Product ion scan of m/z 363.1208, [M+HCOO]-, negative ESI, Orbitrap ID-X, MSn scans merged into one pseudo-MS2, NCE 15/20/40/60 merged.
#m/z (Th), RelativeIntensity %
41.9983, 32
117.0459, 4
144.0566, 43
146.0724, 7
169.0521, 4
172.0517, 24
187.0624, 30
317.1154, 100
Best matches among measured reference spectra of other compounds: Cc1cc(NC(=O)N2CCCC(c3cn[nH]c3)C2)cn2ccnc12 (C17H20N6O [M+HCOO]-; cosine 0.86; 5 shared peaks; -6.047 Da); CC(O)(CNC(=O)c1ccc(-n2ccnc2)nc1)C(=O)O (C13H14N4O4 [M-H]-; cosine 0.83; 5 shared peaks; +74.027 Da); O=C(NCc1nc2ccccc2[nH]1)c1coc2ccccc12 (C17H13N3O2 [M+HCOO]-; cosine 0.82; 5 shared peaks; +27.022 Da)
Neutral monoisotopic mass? 318.1229
Provide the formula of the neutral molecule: C17H14N6O
Neutral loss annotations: CH2O2 (formic acid from the adduct) to 317.1154
Is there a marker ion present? 41.9983 = cyanate
Tentative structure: O=C(NCc1nc2ccccc2[nH]1)c1cc(-c2ccncc2)n[nH]1
